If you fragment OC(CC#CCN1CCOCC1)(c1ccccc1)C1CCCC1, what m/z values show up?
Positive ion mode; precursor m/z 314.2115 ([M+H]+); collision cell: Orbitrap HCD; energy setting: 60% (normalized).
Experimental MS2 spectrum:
MZ,Relative intensity %,Annotation
91.0539,100,C7H7+
100.0754,74,C5H10NO+
129.0696,59,C10H9+
107.0489,23,C7H7O+
79.0539,22,C6H7+
69.0696,19,C5H9+
141.0696,18,C11H9+
86.0597,16,C4H8NO+
115.0539,15,C9H7+
157.1011,13,C12H13+
70.0649,11,C4H8N+
88.0754,8,C4H10NO+
167.0855,8,C13H11+
117.0697,8,C9H9+
128.0618,7,C10H8+
175.1116,7,C12H15O+
